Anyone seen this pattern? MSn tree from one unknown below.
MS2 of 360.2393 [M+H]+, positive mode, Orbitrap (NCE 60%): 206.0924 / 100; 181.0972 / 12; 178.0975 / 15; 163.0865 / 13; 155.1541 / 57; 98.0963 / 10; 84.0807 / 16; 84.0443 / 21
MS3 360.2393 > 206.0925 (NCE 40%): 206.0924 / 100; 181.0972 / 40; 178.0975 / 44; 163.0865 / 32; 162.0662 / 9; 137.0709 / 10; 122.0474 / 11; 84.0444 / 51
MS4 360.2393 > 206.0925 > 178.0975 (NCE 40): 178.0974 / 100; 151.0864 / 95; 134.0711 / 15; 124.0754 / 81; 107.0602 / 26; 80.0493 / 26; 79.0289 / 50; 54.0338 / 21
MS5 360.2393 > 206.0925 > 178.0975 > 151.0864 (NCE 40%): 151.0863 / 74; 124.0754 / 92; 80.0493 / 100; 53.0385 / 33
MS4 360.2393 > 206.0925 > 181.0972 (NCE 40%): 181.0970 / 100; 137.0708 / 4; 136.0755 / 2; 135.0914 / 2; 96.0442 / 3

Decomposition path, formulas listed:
C19H30N5O2+ -(C9H18N2)-> C10H12N3O2+ -(CO)-> C9H12N3O+ -(CHN)-> C8H11N2O+
Question: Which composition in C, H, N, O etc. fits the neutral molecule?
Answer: C19H29N5O2
Question: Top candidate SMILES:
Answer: CCN1CCC2CCC(C1)N2C(=O)Nc1ccc(N2CCOCC2)cn1
